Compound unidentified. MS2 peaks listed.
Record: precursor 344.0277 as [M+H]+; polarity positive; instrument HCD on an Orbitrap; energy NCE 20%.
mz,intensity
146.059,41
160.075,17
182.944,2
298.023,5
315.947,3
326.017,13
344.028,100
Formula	C17H14BrNO2
Smiles	CN1C(=O)C(CC(=O)c2ccc(Br)cc2)c2ccccc21
